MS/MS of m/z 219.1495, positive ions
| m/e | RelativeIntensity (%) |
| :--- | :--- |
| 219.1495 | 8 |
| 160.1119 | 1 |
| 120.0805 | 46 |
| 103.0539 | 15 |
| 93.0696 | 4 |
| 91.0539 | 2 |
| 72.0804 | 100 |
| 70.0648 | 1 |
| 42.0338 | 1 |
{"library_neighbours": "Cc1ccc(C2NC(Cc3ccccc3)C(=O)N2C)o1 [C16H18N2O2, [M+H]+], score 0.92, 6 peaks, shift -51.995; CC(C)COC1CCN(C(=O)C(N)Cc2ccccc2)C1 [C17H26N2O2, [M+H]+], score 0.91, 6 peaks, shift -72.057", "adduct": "[M+H]+", "formula": "C13H18N2O", "fragments": "120.0805 C8H10N+, 103.0539 C8H7+, 72.0804 C4H10N+", "smiles": "CN1C(=O)C(Cc2ccccc2)NC1(C)C", "instrument": "Orbitrap ID-X", "collision_energy": "NCE 20/30/60 merged"}
